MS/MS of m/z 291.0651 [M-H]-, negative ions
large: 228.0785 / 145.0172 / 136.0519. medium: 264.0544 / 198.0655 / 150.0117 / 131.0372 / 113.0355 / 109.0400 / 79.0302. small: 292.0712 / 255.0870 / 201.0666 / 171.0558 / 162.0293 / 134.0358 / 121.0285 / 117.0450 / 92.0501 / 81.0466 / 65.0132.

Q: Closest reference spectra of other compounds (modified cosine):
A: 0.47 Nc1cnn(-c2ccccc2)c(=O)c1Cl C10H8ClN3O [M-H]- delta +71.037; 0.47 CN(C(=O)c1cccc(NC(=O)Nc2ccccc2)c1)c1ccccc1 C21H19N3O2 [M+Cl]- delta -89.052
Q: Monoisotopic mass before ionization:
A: 292.0727
Q: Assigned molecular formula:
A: C13H13ClN4O2
Q: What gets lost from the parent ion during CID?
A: CHN (hydrogen cyanide) to 264.0544
Q: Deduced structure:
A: CNC(=O)CNc1cnn(-c2ccccc2)c(=O)c1Cl
Q: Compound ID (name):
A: 2-[(5-chloro-6-oxo-1-phenyl-1,6-dihydropyridazin-4-yl)amino]-N-methylacetamide
Q: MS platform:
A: Bruker timsTOF Pro 2
Q: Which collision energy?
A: 20 eV
Q: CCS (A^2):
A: 167.2
